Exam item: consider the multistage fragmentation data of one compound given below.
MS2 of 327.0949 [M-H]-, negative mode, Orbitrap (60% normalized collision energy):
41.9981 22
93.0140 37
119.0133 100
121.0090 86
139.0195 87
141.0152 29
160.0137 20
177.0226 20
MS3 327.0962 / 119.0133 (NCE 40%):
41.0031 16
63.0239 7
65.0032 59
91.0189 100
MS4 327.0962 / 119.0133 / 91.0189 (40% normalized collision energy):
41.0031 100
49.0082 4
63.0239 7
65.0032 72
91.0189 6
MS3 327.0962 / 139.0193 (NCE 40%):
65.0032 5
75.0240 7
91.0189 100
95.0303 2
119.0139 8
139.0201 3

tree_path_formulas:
C15H14F3N2O3-, minus C8H11F3N2O gives C7H3O2-, minus CO gives C6H3O-
- MolecularFormula: C15H15F3N2O3
- SMILES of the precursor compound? O=C(c1cc(O)ccc1C(F)(F)F)N1CCN(C2CC2)C(=O)C1
